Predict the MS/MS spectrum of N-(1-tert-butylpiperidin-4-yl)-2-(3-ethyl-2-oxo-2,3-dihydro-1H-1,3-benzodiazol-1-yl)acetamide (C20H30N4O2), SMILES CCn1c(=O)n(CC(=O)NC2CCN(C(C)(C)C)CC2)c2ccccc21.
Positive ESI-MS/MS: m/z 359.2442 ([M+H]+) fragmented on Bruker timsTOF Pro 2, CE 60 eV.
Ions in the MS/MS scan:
small [up to 5%] at m/z 147.092 [C9H11N2+].
medium [5 to 30%] at m/z 147.056 [C8H7N2O+], 84.081 [C5H10N+].
large [over 30%] at m/z 175.087 [C10H11N2O+], 119.061 [C7H7N2+].
